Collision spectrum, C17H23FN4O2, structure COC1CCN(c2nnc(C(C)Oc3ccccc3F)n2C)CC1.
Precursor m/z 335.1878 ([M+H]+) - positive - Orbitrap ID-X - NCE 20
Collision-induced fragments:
138.1027:29 223.1558:88 224.1634:999 335.1882:527
